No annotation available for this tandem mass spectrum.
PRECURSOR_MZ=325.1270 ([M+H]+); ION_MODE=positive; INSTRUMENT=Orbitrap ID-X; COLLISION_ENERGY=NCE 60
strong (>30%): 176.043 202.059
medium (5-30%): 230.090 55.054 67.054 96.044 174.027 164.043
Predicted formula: C15H15F3N4O
Structural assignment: FC(F)(F)c1ccnc(N2CCC(COc3ccccn3)C2)n1
